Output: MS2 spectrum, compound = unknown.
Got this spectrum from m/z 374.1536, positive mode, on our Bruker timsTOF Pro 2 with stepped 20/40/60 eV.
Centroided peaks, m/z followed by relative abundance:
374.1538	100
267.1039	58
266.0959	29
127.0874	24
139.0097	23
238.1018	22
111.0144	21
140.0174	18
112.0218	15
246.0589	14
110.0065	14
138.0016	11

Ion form [M+H]+; neutral M computed as 374.1536 - 1.0073 = 373.1463.
Only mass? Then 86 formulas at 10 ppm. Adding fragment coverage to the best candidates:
C19H23N3O3S +0.8 ppm, 100%
C12H23N9OS2 -1.0 ppm, 94%
C16H24FN3O4S -2.2 ppm, 94%
C14H24ClN7OS +3.1 ppm, 100%
C13H24N7O2PS +3.6 ppm, 100%
Result: C19H23N3O3S (+0.8 ppm, RDBE 10). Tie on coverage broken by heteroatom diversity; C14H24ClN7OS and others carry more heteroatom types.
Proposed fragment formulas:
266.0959 C12H16N3O2S+, loss of C7H8O
238.1018 C11H16N3OS+, loss of C8H8O2
139.0097 C6H5NOS+, loss of C13H19N2O2
127.0874 C6H11N2O+, loss of C13H13NO2S
111.0144 C5H5NS+, loss of C14H19N2O3
Bond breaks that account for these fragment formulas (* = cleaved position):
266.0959 *Cc1nc(CC(=O)N2CCNC(=O)C2CC)cs1
139.0097 *Cc1nc(CC(*)=O)cs1
127.0874 *N1CCNC(=O)C1CC
111.0144 *Cc1csc(C*)n1
Assigned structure CCC1C(=O)NCCN1C(=O)Cc1csc(COc2ccc(C)cc2)n1; molecular formula C19H23N3O3S.
